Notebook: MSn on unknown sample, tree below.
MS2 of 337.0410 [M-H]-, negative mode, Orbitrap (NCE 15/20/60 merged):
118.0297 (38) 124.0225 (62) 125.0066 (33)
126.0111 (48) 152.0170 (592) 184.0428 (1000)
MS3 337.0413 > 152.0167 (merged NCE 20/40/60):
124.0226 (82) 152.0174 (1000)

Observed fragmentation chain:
C15H14ClN2O3S- -(C8H8ClNO2)-> C7H6NOS-
Formula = C15H15ClN2O3S
Smiles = C(=O)(Nc1cccc(Cl)c1)Nc1sc(C)c(C)c1C(=O)OC
